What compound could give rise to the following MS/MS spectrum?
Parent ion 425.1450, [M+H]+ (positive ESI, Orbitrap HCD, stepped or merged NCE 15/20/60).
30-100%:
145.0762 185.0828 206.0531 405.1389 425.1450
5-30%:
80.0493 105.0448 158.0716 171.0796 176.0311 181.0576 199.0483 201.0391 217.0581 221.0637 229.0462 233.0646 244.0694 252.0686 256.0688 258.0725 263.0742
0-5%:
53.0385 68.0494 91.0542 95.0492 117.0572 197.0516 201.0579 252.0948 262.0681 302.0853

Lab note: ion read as [M+H]+, so M = 425.1450 - 1.0073 = 424.1377 Da.
110 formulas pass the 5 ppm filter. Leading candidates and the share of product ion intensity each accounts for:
C19H22F2N4O3S -0.8 ppm, 100%
C20H15F3N8 +1.3 ppm, 99%
C17H16F4N8O -1.4 ppm, 99%
Tie-break: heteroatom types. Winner C20H15F3N8 (+1.3 ppm, RDBE 16); runner-up C19H22F2N4O3S needs more element kinds.
Assign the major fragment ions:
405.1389 C20H15F2N8+, loss of hydrogen fluoride (FH)
199.0483 C9H6F3N2+, loss of C11H10N6
181.0576 C9H7F2N2+, loss of C11H9FN6
105.0448 C6H5N2+, loss of C14H11F3N6
Hit: Bozitinib, C20H15F3N8, c1c(C(F)(F)c2nnc3ccc(-c4cnn(C5CC5)c4)nn23)c(F)cc2nn(C)cc12
